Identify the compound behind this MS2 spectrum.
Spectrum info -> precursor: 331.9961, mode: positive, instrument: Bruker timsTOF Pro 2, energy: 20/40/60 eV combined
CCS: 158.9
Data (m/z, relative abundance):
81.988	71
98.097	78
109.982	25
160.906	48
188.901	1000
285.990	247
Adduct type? [M+H]+. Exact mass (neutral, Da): 330.9878. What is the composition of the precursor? C12H15BrNO3S+. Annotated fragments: 285.990 C11H13BrNOS+; 188.901 C5H2BrOS+; 160.906 C4H2BrS+; 98.097 C6H12N+; 81.988 C4H2S+. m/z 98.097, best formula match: C6H12N+. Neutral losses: CH2O2 (formic acid (or H2O + CO)) to 285.990. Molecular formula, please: C12H14BrNO3S. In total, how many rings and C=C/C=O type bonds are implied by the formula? 6. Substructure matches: carboxylic acid; amide; piperidine; thiophene; aryl bromide. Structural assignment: CC1CCCN(C(=O)c2sccc2Br)C1C(=O)O.
